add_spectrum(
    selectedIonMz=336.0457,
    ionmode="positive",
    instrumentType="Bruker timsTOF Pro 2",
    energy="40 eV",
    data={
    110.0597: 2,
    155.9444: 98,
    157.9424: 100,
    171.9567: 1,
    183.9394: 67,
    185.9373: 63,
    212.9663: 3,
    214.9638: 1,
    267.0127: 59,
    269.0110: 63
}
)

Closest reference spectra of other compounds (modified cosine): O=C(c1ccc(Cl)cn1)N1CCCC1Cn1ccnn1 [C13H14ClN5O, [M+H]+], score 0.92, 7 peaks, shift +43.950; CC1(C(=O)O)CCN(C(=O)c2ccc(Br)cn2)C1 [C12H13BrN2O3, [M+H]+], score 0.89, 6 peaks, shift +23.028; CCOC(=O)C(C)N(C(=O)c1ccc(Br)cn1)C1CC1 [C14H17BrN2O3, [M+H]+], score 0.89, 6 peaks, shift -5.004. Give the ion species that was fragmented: [M+H]+. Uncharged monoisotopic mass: 335.0382. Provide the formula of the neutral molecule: C13H14BrN5O. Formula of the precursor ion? C13H15BrN5O+. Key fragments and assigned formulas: 267.0127 C11H12BrN2O+, 183.9394 C6H3BrNO+, 155.9444 C5H3BrN+. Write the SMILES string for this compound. O=C(c1ccc(Br)cn1)N1CCCC1Cn1ccnn1.
